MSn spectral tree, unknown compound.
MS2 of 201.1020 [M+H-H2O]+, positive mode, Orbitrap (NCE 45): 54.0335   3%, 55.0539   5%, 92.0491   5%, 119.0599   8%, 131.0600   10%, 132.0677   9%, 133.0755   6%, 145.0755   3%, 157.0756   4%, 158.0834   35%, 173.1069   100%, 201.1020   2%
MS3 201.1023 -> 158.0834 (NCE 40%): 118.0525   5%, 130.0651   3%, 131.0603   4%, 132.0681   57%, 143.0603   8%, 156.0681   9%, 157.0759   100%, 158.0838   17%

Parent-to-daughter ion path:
C12H13N2O+ -(C2H3O)-> C10H10N2+
{"formula": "C12H14N2O2", "smiles": "CC(C)(Cc1nc2ccccc2[nH]1)C(=O)O"}
